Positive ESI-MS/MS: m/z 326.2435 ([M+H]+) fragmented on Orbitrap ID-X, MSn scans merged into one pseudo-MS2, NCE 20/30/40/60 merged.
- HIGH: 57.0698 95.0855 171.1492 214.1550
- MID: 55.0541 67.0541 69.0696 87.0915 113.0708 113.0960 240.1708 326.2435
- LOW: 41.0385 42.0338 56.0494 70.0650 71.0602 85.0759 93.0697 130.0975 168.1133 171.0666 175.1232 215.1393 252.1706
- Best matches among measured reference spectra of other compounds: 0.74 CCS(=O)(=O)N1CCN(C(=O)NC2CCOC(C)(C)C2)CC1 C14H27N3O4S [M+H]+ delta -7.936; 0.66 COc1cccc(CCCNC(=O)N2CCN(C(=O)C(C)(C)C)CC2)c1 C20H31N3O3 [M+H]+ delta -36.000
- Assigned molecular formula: C17H31N3O3
- The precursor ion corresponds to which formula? C17H32N3O3+
- What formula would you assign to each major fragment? 214.1550 C10H20N3O2+, 171.1492 C9H19N2O+, 57.0698 C4H9+
- Loss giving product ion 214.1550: C7H12O
- Substructures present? amide; urea; piperazine
- SMILES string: CC1(C)CC(NC(=O)N2CCN(C(=O)C(C)(C)C)CC2)CCO1
